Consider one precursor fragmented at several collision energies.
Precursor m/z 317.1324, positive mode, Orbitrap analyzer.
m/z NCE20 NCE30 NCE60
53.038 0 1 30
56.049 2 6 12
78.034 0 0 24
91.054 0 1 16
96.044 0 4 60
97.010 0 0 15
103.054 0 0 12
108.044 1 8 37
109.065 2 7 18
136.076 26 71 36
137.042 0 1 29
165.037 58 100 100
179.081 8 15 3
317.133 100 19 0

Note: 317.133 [C17H21N2O2S+] is the top peak at low CE, replaced by 165.037 [C9H9OS+] once the energy is high.
Adduct: [M+H]+
Fragments: 179.081 C9H11N2O2+; 165.037 C9H9OS+; 137.042 C8H9S+; 136.076 C8H10NO+; 108.044 C6H6NO+; 97.010 C5H5S+; 78.034 C5H4N+; 56.049 C3H6N+
Formula: C17H20N2O2S
Smiles: o1c(C)ccc1C(CC)=NNC(=O)c1csc2c1CCCC2
